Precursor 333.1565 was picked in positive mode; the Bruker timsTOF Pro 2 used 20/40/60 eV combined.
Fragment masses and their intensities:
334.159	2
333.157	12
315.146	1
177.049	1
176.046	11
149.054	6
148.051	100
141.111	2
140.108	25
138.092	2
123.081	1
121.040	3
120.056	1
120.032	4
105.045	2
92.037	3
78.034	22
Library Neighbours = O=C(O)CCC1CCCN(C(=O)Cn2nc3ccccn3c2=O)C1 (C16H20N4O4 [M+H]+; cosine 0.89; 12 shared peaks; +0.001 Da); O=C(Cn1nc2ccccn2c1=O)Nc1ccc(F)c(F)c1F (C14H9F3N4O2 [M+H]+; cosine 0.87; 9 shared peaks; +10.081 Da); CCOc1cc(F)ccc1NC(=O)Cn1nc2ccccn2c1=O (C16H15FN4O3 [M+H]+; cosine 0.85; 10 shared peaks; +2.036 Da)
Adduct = [M+H]+
Candidate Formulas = C16H20N4O4 (+2.3 ppm), C14H25N2O5P (-2.7 ppm), C13H21F5N2O2 (-9.3 ppm); 48 CHNOPSFCl formulas within 10 ppm
Formula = C16H20N4O4
Groups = carboxylic acid; amide; pyridine; piperidine
Smiles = N1(C(=O)Cn2nc3ccccn3c2=O)CCCCC1CCC(=O)O
